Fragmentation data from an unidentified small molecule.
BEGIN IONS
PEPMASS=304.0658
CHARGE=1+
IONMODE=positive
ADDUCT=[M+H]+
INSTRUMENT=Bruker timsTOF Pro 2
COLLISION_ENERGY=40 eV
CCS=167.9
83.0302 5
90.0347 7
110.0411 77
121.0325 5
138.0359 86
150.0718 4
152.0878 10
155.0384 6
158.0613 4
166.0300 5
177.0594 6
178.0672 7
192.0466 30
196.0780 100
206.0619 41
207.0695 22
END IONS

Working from [M+H]+: M = 304.0658 - 1.0073 = 303.0585 Da.
Neutral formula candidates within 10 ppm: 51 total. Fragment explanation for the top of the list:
C12H12ClF2N3O2 -0.3 ppm, 100%
C7H9F4N5O4 -1.8 ppm, 100%
C12H14FNO5S +2.8 ppm, 100%
Equally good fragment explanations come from C12H14FNO5S and C7H9F4N5O4. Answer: C12H14FNO5S, with +2.8 ppm error and RDBE 6.
Identify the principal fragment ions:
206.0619 C11H9FNO2+, loss of CH6O3S
196.0780 C10H14NOS+, loss of C2HFO4
192.0466 C10H7FNO2+, loss of C2H8O3S
178.0672 C10H9FNO+, loss of C2H6O4S
152.0878 C9H11FN+, loss of C3H4O5S
138.0359 C7H5FNO+, loss of C5H10O4S
110.0411 C6H5FN+, loss of C6H10O5S
Pieces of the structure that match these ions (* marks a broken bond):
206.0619 *C(=O)c1ccc(F)c(NC(=O)C(*)(C)C)c1
178.0672 *c1ccc(F)c(NC(=O)C(*)(C)C)c1
110.0411 *Nc1cc(*)ccc1F
Taken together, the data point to CC(C)(C(=O)Nc1cc(C(=O)O)ccc1F)S(C)(=O)=O (C12H14FNO5S).
